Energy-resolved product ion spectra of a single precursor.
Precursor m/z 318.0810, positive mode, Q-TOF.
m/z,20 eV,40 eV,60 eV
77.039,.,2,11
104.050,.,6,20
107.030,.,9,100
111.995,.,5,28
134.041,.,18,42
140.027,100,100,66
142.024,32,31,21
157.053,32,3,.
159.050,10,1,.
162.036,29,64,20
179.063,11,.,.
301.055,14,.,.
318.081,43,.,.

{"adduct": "[M+H]+", "fragments": "301.055 C16H11ClFN2O+; 162.036 C9H5FNO+; 134.041 C8H5FN+; 111.995 C5H3ClN+; 104.050 C7H6N+; 77.039 C6H5+", "formula": "C16H13ClFN3O", "smiles": "CC(NC(=O)c1cc2c(F)cccc2[nH]1)c1ccc(Cl)cn1", "name": "N-[(1R)-1-(5-chloropyridin-2-yl)ethyl]-4-fluoro-1H-indole-2-carboxamide"}
